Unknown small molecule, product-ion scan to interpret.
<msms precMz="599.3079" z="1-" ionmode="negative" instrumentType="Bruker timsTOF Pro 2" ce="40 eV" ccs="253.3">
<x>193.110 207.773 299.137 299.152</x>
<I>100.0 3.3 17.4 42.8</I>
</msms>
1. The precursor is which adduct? [2M-H]-
2. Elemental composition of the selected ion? C32H39N8O4-
3. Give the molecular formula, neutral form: C16H20N4O2
4. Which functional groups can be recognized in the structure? amide, phenol, benzene ring
5. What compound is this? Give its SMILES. CC(C)(Cc1ccc(O)cc1)C(=O)N1CCn2ncnc2C1
